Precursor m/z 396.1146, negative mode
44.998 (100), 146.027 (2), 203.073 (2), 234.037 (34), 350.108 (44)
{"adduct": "[M+HCOO]-", "neutral_mass": "351.1165", "candidate_formulas": "C15H18FN5O2S (-0.4 ppm), C12H22ClF4N3S (+1.4 ppm), C18H23ClNO2P (+2.6 ppm), C14H22FNO6S (+3.4 ppm), C13H25Cl2F2NO3 (-4.4 ppm); 38 CHNOPSFCl formulas within 5 ppm", "formula": "C15H18FN5O2S", "fragments": "350.108 C15H17FN5O2S-", "groups": "amide, methoxy, aniline nitrogen, thioether, benzene ring, aryl fluoride", "smiles": "COCCNC(=O)CSc1nnc2n1CCN2c1ccc(F)cc1", "instrument": "Orbitrap ID-X", "collision_energy": "20% (normalized)"}
